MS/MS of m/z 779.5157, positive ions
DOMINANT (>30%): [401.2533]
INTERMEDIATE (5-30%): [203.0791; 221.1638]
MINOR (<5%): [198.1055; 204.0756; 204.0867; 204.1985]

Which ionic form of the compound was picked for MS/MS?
[2M+Na]+
Molecular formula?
C20H34N4O3
Major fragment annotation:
401.2533 C20H34N4NaO3+; 221.1638 C13H21N2O+; 203.0791 C9H12N2NaO2+
Which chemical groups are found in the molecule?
lactam, tertiary amine, urea, piperidine, morpholine
Annotation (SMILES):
CCC1(N2CCOCC2)CCN(C(=O)NC2CC(=O)N(C3CC3C)C2)CC1
Which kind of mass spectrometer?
Bruker timsTOF Pro 2
Energy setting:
40 eV
Collision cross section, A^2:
280.5
